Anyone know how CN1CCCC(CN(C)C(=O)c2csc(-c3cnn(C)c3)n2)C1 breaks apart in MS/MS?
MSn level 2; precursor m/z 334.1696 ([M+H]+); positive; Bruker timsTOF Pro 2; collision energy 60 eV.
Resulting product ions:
mz,intensity,formula
194.0393,172,C8H8N3OS+
192.0237,507,C8H6N3OS+
166.0439,28,C7H8N3S+
164.0286,428,C7H6N3S+
153.0122,35,C6H5N2OS+
139.0335,29,C6H7N2S+
137.0177,66,C6H5N2S+
132.0566,53,
125.0175,41,C5H5N2S+
120.0566,999,
112.1131,97,C7H14N+
110.0973,65,C7H12N+
107.0485,23,C7H7O+
98.0972,33,C6H12N+
98.0068,22,
84.0818,45,C5H10N+
Ion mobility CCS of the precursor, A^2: 182.9
